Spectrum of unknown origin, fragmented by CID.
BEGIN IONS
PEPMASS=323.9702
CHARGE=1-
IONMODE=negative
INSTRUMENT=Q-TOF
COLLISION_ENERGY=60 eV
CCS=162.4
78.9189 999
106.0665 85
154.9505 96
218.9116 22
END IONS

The [M-H]- assignment implies a neutral mass of 323.9702 + 1.0073 = 324.9775 Da.
Elemental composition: C13H12BrNO2S, +0.8 ppm, RDBE 8.
Peak-by-peak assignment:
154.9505 C6H4Br-, loss of C7H7NO2S
106.0665 C7H8N-, loss of C6H3BrO2S
78.9189 Br-, loss of C13H11NO2S; bromide
Note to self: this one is Cc1ccccc1NS(=O)(=O)c1ccc(Br)cc1, C13H12BrNO2S.
